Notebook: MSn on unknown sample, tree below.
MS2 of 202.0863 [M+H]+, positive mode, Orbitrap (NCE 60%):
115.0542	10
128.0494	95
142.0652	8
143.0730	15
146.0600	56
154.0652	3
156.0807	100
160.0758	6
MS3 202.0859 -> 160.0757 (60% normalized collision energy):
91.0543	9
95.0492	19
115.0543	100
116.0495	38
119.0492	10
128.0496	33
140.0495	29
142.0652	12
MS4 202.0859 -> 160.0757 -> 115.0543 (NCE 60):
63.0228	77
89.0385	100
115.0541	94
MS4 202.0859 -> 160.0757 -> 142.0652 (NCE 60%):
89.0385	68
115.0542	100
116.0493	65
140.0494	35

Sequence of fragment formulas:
C12H12NO2+ -(C2H2O)-> C10H10NO+ -(CH3NO)-> C9H7+
C12H12NO2+ -(C2H2O)-> C10H10NO+ -(H2O)-> C10H8N+
- Formula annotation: C12H11NO2
- Compound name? 2-quinolinepropanoic acid
- What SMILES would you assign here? O=C(O)CCc1ccc2ccccc2n1
